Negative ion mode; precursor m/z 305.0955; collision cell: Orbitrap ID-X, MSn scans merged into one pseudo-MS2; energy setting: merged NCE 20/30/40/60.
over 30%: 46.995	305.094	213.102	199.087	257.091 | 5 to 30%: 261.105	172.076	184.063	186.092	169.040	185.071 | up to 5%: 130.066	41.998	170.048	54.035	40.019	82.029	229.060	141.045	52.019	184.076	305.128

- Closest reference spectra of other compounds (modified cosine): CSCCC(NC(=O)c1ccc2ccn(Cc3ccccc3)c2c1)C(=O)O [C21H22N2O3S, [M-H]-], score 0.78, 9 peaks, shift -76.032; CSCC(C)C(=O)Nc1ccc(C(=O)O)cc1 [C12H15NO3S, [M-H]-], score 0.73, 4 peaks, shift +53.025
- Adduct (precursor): [M-H]-
- Assigned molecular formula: C15H18N2O3S
- Which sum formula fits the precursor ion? C15H17N2O3S-
- Which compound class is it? Carboxylic acids and derivatives
- Give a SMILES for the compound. CSCCC(NC(=O)c1ccc2ccn(C)c2c1)C(=O)O
- Identity: EiM08-36790
